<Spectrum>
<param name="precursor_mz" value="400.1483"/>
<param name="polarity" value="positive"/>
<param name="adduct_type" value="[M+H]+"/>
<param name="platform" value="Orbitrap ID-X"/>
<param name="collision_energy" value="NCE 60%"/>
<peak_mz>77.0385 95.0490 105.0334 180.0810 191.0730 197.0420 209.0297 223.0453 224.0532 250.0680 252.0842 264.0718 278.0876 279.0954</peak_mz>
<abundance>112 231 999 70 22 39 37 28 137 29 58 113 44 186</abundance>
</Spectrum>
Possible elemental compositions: C24H21N3OS (+1.2 ppm), C15H24ClF6NO2 (+2.6 ppm), C29H18FN (-3.3 ppm); 62 CHNOPSFCl formulas within 5 ppm. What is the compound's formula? C24H21N3OS. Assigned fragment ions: 279.0954 C17H15N2S+; 278.0876 C17H14N2S+; 264.0718 C16H12N2S+; 105.0334 C7H5O+; 77.0385 C6H5+. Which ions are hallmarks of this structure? 105.0334 = benzoyl; 77.0385 = phenyl. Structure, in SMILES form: c1c(-c2sc(CC)nc2-c2cccc(C)c2)ccnc1NC(=O)c1ccccc1.
